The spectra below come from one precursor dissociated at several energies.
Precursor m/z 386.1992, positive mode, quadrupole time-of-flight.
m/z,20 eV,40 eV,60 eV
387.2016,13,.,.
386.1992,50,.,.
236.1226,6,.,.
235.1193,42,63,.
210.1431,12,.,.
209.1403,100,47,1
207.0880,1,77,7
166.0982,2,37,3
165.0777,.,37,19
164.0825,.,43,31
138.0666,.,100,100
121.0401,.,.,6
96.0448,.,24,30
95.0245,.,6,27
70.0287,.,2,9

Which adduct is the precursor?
[M+H]+
Which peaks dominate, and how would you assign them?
235.1193 C11H15N4O2+; 207.0880 C9H11N4O2+; 138.0666 C6H8N3O+; 96.0448 C5H6NO+; 95.0245 C4H3N2O+
From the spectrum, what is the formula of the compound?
C20H24FN5O2
Which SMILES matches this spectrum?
c1cc(F)ccc1C1CC1NC(=O)N1CCN(c2nccc(OCC)n2)CC1
Known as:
4-(4-ethoxypyrimidin-2-yl)-N-[(1R,2S)-2-(4-fluorophenyl)cyclopropyl]piperazine-1-carboxamide
